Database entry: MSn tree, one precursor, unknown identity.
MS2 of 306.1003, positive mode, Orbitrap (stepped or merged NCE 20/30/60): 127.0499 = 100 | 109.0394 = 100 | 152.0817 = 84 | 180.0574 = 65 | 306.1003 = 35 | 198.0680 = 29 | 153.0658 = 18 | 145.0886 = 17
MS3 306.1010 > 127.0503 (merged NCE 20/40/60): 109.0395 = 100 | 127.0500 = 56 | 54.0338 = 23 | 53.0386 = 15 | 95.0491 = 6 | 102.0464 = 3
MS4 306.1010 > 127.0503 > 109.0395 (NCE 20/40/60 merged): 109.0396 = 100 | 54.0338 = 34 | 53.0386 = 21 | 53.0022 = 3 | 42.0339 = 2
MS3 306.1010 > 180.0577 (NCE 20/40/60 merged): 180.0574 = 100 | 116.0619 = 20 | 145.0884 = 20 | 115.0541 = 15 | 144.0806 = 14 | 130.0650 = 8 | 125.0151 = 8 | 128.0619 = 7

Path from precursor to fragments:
C15H17ClN3O2+ -(C5H6N2O2)-> C10H11ClN+
{"adduct": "[M+H]+", "formula": "C15H16ClN3O2", "smiles": "Cc1cc(C(=O)N2CCOC(c3ccc(Cl)cc3)C2)n[nH]1"}
